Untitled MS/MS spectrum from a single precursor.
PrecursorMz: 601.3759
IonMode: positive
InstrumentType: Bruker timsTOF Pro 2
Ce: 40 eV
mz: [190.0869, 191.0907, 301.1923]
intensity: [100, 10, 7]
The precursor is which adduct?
[2M+H]+
Precursor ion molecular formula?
C36H49N4O4+
Molecular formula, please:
C18H24N2O2
Which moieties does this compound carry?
secondary amine; carbamate; benzene ring
Q: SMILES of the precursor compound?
CC(NCC1(C2CC2)CC1)c1ccc(N2CCOC2=O)cc1
